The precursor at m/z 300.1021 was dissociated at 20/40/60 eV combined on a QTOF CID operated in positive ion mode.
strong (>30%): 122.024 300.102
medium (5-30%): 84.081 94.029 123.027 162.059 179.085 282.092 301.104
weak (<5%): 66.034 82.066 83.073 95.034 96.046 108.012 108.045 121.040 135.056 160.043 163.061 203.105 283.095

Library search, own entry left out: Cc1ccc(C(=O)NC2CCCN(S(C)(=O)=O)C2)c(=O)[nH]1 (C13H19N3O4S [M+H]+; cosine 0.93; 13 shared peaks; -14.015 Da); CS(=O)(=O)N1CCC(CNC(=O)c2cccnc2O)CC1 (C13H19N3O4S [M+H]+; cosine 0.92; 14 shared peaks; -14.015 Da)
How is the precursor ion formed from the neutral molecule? [M+H]+
Formula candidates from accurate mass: C12H17N3O4S (+2.8 ppm), C9H16ClF2N5O2 (-4.1 ppm), C11H19ClFNO5 (+4.2 ppm), C12H20ClF2NOS (+8.7 ppm); 41 CHNOPSFCl formulas within 10 ppm
Assigned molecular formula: C12H17N3O4S
Deduced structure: C1CC(CNC(=O)c2cccnc2O)CN1S(C)(=O)=O
